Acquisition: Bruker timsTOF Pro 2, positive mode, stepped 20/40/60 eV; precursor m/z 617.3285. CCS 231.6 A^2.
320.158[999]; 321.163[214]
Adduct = [2M+Na]+
Formula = C14H23N3O4
Fragments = 320.158 C14H23N3NaO4+
